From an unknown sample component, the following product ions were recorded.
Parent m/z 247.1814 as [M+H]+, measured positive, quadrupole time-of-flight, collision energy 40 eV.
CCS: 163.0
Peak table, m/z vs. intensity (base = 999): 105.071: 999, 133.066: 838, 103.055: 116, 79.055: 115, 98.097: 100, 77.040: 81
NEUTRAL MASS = 246.1732
FORMULA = C15H22N2O
RDBE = 6
GROUPS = amide; secondary amine; benzene ring; piperidine
NAME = 2,5-dimethyl-N-(4-methylpiperidin-3-yl)benzamide
SMILES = Cc1ccc(C)c(C(=O)NC2CNCCC2C)c1
